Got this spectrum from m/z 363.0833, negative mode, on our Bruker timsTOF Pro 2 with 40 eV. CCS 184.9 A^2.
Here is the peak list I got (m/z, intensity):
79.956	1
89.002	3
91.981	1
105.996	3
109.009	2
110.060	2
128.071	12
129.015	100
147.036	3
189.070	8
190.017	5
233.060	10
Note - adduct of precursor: [M-H]-. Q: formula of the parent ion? C14H17F2N2O5S-. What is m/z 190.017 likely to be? C6H8NO4S-. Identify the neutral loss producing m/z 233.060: C6H4F2O. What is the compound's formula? C14H18F2N2O5S. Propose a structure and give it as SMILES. O=C(O)C1CCN(S(=O)(=O)NCCOc2ccc(F)cc2F)CC1. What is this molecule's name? 1-{[2-(2,4-difluorophenoxy)ethyl]sulfamoyl}piperidine-4-carboxylic acid.
